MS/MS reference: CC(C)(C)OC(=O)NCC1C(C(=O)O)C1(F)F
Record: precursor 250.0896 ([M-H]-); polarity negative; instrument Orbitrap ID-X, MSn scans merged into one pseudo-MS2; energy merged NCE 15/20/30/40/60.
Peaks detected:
# Dominant, over 30%
41.9982, 112.0205, 132.0265, 64.0191, 84.0255
# Intermediate, 5 to 30%
250.0889, 73.0657, 57.0342, 206.0991, 178.0063, 176.0159
# Minor, up to 5%
142.0296, 65.0032, 66.0347, 92.0141
